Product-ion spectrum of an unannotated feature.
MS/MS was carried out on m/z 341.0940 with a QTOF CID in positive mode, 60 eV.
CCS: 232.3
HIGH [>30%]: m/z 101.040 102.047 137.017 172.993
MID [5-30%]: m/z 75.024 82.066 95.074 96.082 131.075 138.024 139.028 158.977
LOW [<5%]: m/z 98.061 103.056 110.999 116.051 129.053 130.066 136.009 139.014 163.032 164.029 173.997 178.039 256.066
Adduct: [M+H]+
Neutral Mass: 340.0858
Precursor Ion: C15H19Cl2N4O+
Fragments: 172.993 C8H7Cl2+; 138.024 C8H7Cl+; 137.017 C8H6Cl+; 131.075 C9H9N+; 102.047 C8H6+; 101.040 C8H5+; 95.074 C6H9N+; 82.066 C5H8N+
Formula: C15H18Cl2N4O
Rdbe: 8
Groups: alcohol, tertiary amine, benzene ring, pyrrolidine, aryl chloride
Smiles: OC1(Cn2ccnn2)CCN(CCc2cc(Cl)cc(Cl)c2)C1
